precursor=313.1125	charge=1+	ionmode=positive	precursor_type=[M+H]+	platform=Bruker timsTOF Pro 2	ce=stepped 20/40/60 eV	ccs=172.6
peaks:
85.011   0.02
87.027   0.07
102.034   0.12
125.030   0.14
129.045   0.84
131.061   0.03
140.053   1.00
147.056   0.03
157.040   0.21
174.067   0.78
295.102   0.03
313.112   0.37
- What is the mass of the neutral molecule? 312.1045
- Best-matching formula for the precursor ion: C16H17N4OS+
- Which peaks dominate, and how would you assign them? 174.067 C9H8N3O+, 140.053 C7H10NS+, 129.045 C8H5N2+
- Which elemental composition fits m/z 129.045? C8H5N2+
- The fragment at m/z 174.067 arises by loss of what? C7H9NS
- Predicted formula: C16H16N4OS
- Double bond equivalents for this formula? 11
- Substructures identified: amide; pyridine; thiazole
- Tentative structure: CCc1cnc(CCNC(=O)c2nccc3cccnc23)s1
- Molecule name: N-[2-(5-ethyl-1,3-thiazol-2-yl)ethyl]-1,7-naphthyridine-8-carboxamide
